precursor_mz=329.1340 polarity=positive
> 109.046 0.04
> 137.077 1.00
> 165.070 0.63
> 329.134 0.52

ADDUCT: [M+H]+
FORMULA: C15H21FN2O3S
PRECURSOR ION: C15H22FN2O3S+
GROUPS: amide; sulfonamide; benzene ring; pyrrolidine; aryl fluoride
SMILES: N(C1CCN(C(=O)C(C)(C)c2cccc(F)c2)C1)S(C)(=O)=O
INSTRUMENT: Bruker timsTOF Pro 2
COLLISION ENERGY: 20 eV
CCS: 171.3
